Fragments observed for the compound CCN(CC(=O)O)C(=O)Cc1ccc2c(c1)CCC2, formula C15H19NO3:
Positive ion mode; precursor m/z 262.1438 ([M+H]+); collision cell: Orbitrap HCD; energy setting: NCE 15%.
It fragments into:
	(58.0649, 5) C3H8N+
	(104.0702, 100) C4H10NO2+
	(131.0853, 16) C10H11+
	(262.1441, 13) C15H20NO3+
